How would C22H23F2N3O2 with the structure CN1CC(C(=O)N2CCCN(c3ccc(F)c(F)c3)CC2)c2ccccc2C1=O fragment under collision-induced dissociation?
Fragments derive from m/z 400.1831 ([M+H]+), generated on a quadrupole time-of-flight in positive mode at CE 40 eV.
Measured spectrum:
| m/z | Abund (%) |
| :--- | :--- |
| 119.050 | 67 |
| 145.029 | 96 |
| 147.045 | 28 |
| 188.071 | 55 |
| 190.087 | 26 |
| 211.104 | 29 |
| 329.147 | 32 |
| 357.142 | 100 |
